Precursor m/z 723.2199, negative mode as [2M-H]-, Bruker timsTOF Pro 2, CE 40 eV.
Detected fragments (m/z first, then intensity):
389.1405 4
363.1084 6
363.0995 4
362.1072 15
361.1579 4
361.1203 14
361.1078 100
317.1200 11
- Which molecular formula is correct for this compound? C17H19ClN4O3
